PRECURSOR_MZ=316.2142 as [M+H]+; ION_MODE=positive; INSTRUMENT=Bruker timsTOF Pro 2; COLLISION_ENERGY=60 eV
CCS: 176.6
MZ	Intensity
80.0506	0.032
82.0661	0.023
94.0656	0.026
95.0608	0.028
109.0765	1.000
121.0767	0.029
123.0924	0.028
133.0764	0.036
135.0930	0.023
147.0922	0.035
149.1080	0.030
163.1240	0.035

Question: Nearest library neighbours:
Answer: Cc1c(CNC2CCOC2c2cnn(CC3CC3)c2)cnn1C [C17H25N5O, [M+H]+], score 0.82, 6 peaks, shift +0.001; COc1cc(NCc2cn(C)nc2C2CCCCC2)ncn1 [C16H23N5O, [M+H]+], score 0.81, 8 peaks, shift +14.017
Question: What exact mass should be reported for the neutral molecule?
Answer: 315.2059
Question: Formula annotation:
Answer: C17H25N5O
Question: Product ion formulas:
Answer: 163.1240 C10H15N2+, 147.0922 C9H11N2+, 133.0764 C8H9N2+, 109.0765 C6H9N2+, 80.0506 C5H6N+
Question: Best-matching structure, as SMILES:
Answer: C1c2c(cnn2C)CN(C(C)c2nc(C3CC3)no2)CC1(C)C
